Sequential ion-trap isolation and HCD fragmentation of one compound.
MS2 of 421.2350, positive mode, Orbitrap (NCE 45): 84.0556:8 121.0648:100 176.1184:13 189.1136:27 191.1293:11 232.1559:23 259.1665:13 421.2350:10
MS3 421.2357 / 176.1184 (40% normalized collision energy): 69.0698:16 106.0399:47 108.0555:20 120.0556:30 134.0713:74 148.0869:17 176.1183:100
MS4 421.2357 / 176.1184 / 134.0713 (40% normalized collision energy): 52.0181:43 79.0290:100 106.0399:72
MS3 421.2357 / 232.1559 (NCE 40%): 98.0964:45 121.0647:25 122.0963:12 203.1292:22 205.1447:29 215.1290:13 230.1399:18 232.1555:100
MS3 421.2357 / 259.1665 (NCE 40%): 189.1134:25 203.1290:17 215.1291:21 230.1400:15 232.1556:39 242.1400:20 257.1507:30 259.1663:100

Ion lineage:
C23H29N6O2+, minus C13H15N3O2 gives C10H14N3+, minus C3H6 gives C7H8N3+
C23H29N6O2+, minus C10H10O2 gives C13H19N6+
{"adduct": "[M+H]+", "formula": "C23H28N6O2", "smiles": "COc1ccc(CCC(=O)Nc2cnn(-c3ncncc3N3CCC(C)CC3)c2)cc1", "name": "3-(4-METHOXYPHENYL)-N-{1-[5-(4-METHYLPIPERIDIN-1-YL)PYRIMIDIN-4-YL]-1H-PYRAZOL-4-YL}PROPANAMIDE"}
